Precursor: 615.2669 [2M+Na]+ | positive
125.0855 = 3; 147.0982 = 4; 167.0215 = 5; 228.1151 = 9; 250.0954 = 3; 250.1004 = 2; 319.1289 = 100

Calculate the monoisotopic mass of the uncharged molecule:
296.1386
Molecular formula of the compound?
C15H16N6O
Compound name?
3-[(2S)-2-[(1H-1,2,3-triazol-1-yl)methyl]pyrrolidine-1-carbonyl]-1H-indazole
SMILES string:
O=C(c1n[nH]c2ccccc12)N1CCCC1Cn1ccnn1
Instrument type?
Bruker timsTOF Pro 2
Collision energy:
60 eV
CCS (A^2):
229.7
